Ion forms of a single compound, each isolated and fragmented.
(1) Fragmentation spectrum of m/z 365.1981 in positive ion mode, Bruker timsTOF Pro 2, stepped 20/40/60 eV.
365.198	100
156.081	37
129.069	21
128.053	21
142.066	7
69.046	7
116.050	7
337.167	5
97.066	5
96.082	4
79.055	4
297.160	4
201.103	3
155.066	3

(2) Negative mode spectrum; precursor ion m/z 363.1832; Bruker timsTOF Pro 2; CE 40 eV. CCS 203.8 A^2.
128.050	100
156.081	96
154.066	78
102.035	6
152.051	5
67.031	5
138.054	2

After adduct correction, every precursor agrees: 364.1908 from 365.1981 as [M+H]+; 364.1905 from 363.1832 as [M-H]-.
FORMULA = C21H24N4O2
FRAGMENTS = from the [M-H]- precursor, 156.081 C11H10N-, 154.066 C11H8N-, 152.051 C11H6N-, 128.050 C9H6N-, 102.035 C7H4N-
SMILES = N#Cc1cccc(C2(C(=O)NC3CC(Cn4ccnc4)CC3O)CCC2)c1
